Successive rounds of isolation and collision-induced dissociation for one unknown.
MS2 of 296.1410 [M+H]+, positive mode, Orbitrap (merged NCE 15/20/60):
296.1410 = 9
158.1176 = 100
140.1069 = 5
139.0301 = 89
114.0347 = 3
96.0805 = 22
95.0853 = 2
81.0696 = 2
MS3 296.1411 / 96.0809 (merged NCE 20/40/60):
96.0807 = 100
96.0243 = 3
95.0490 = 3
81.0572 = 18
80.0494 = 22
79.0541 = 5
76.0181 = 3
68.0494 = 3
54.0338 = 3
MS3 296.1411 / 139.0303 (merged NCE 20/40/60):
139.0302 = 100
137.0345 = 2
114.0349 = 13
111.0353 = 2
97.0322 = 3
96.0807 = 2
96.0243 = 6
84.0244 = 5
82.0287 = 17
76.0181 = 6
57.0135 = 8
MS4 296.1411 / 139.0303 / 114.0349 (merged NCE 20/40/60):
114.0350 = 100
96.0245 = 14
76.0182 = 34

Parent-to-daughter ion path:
C14H19FN3O3+, minus C8H9FN2O3 gives C6H10N+
C14H19FN3O3+, minus C8H15NO2 gives C6H4FN2O+
Q: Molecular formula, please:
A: C14H18FN3O3
Q: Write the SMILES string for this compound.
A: O=C(O)CCC1CCCN(C(=O)Nc2cncc(F)c2)C1
